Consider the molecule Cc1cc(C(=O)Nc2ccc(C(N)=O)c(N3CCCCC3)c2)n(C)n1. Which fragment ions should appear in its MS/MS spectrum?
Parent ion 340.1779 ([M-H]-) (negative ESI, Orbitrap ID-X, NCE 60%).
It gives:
41.998 999
54.034 768
95.061 133
117.045 55
132.069 38
175.039 49
184.014 32
239.094 45
244.109 108
253.097 337
278.105 456
322.168 284
